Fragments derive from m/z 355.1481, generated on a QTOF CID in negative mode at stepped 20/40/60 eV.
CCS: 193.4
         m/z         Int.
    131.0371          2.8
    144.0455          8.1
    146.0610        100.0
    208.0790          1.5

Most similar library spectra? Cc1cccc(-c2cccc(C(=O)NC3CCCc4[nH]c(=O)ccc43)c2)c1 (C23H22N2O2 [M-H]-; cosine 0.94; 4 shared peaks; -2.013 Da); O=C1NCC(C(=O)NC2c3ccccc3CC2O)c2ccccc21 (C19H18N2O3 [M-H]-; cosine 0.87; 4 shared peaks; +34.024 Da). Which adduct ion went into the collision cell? [M-H]-. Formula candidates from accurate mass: C20H24N2O2S (-1.3 ppm), C18H18F2N6 (-2.0 ppm), C10H25FN8OS2 (-6.5 ppm), C13H18F2N8O2 (+9.3 ppm); 72 CHNOPSFCl formulas within 10 ppm. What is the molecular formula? C20H24N2O2S. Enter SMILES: O=C(NC1CCCc2[nH]c(=O)ccc21)C1(c2cccs2)CCCCC1.
